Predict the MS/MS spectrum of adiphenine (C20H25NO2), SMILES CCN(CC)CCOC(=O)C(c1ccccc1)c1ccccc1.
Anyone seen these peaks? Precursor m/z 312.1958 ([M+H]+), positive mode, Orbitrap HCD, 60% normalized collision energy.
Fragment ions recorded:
44.0494 (9, C2H6N+), 72.0806 (10, C4H10N+), 100.1119 (10, C6H14N+), 152.0619 (24), 165.0698 (27, C13H9+), 166.0777 (9, C13H10+), 167.0854 (100, C13H11+)
